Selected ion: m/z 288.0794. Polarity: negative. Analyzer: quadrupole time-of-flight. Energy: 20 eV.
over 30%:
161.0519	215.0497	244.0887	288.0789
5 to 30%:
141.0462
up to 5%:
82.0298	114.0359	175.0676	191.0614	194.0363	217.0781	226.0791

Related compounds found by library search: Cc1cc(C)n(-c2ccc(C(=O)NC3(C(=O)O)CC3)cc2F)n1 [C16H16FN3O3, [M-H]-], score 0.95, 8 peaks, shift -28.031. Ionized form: [M-H]-. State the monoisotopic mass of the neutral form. 289.0863. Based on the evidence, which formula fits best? C14H12FN3O3. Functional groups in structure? carboxylic acid; amide; benzene ring; pyrazole; aryl fluoride. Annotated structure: O=C(NC1(C(=O)O)CC1)c1ccc(-n2cccn2)c(F)c1.
